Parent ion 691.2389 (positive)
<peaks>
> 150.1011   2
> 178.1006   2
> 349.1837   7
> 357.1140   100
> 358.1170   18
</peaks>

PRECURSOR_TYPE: [2M+Na]+. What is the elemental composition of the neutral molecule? C16H16F2N4O2. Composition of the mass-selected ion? C32H32F4N8NaO4+. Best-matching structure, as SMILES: Cc1nnc(C23CCC2CCN3C(=O)c2ccc(C(F)F)nc2)o1. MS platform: Bruker timsTOF Pro 2. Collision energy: stepped 20/40/60 eV. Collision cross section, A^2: 256.1.
